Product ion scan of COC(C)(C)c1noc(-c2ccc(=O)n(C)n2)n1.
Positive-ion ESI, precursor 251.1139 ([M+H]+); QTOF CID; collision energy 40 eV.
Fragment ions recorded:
{69.009, 100} C2HN2O+|{70.030, 3}|{73.065, 37} C4H9O+|{80.014, 22} C4H2NO+|{83.025, 4}|{83.061, 2} C4H7N2+|{84.045, 9}|{93.045, 6} C5H5N2+|{94.006, 5}|{95.013, 9}|{109.029, 8}|{109.040, 10} C5H5N2O+|{111.055, 14} C5H7N2O+|{136.052, 27}|{137.035, 29}|{179.057, 60} C7H7N4O2+
